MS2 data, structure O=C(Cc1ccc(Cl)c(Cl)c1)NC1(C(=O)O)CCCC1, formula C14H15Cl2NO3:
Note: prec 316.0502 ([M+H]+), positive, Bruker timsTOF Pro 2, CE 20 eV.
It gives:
- 84.0808(100) <C5H10N+>
- 130.0868(57) <C6H12NO2+>
- 158.9771(11) <C7H5Cl2+>
- 176.0630(9)
- 270.0455(53) <C13H14Cl2NO+>
CCS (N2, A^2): 165.8
